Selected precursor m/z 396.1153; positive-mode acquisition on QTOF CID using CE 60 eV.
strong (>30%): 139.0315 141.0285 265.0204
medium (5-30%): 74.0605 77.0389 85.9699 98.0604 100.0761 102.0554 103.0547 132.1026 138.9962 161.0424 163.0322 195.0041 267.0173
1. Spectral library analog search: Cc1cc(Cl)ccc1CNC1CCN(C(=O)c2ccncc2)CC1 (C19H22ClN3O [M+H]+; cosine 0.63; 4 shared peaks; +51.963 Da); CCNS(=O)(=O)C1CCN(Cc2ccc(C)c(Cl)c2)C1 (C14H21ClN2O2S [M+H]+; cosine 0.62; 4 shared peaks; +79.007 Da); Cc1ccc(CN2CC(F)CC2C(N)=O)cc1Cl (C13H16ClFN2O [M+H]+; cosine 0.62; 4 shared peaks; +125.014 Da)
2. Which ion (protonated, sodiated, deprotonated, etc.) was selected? [M+H]+
3. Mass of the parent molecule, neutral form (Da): 395.1070
4. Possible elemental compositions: C18H22ClN3O3S (+2.5 ppm), C14H26N3O4PS2 (-5.6 ppm), C22H13F4N3 (+8.8 ppm), C12H18F5N3O6 (-9.0 ppm); 165 CHNOPSFCl formulas within 10 ppm
5. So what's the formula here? C18H22ClN3O3S
6. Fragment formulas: 265.0204 C12H10ClN2OS+, 139.0315 C8H8Cl+, 103.0547 C8H7+
7. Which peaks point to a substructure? 100.0761 = methylene-morpholinium; 77.0389 = phenyl
8. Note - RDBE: 9
9. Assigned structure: COCC1CN(C(=O)Nc2ncc(Cc3ccc(C)c(Cl)c3)s2)CCO1
